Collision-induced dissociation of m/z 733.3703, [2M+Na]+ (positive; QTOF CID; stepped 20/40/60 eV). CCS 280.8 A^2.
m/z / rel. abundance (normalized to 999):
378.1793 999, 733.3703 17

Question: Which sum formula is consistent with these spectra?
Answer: C20H25N3O3
Question: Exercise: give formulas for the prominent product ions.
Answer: 378.1793 C20H25N3NaO3+
